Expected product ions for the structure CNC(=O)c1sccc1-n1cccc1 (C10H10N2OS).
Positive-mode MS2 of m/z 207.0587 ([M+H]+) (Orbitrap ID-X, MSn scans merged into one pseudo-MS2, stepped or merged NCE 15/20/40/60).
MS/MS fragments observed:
strong (>30%): 104.0494 148.0215 [C8H6NS+] 176.0166 [C9H6NOS+]
medium (5-30%): 51.0229 [C4H3+] 77.0385 95.0491 121.0106 174.0376
weak (<5%): 174.0247 [C9H6N2S+] 189.0482 [C10H9N2S+]
